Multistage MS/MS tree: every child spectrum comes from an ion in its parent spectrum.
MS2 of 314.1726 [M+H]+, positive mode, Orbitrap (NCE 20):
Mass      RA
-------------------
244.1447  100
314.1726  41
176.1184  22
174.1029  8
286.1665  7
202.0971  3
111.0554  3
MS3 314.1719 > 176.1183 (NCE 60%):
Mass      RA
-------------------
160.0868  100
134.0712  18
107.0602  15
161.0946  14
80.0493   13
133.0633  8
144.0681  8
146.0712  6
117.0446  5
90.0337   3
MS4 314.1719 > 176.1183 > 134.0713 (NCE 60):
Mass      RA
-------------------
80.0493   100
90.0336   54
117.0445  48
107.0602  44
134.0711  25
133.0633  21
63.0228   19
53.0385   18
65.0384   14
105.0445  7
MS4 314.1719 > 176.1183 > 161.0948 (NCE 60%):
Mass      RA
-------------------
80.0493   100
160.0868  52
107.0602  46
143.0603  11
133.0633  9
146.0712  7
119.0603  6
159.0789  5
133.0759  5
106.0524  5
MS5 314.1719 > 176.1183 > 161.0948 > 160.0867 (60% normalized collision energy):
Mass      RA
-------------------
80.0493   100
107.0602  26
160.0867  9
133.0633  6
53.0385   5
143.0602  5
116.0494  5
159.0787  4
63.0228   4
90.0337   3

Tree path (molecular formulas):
C15H20N7O+ -(C5H6N4O)-> C10H14N3+ -(C3H6)-> C7H8N3+
C15H20N7O+ -(C5H6N4O)-> C10H14N3+ -(CH3)-> C9H11N3+ -(H)-> C9H10N3+
1. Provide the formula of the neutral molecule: C15H19N7O
2. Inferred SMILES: C(CC(=O)Nc1ccc2nc(C(C)C)[nH]c2c1)Cn1cnnn1
